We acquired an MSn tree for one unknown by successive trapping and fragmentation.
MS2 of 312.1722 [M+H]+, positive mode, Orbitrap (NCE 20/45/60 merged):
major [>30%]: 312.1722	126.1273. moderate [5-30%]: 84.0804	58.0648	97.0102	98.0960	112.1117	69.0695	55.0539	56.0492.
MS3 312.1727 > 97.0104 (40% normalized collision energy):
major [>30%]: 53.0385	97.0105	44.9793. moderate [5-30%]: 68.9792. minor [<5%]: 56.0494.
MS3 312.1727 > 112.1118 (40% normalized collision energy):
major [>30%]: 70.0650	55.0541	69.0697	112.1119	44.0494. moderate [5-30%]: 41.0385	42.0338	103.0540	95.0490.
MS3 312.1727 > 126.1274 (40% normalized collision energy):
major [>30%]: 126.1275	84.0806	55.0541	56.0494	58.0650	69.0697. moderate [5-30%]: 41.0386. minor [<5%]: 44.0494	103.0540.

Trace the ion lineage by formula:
C17H27ClNO2+ -(C10H13ClO2)-> C7H14N+
C17H27ClNO2+ -(C9H11ClO2)-> C8H16N+
formula	C17H26ClNO2
smiles	Cc1cc(Cl)ccc1OCCOCCN1CCC(C)CC1
